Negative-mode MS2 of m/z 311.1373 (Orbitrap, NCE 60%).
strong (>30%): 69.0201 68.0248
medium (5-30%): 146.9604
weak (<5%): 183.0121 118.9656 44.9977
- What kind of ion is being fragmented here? [M-H]-
- Formula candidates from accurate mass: C10H21FN4O6 (+0.2 ppm), C14H16N8O (-0.4 ppm), C11H25FN4OS2 (-2.6 ppm), C11H22F2N4O2S (+4.6 ppm); 18 CHNOPSFCl formulas within 5 ppm
- Molecular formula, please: C14H16N8O
- Fragment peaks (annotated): 69.0201 CHN4-, 68.0248 C2H2N3-
- Proposed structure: O=C(CCCn1cnnn1)Nc1ccc(Cn2cncn2)cc1
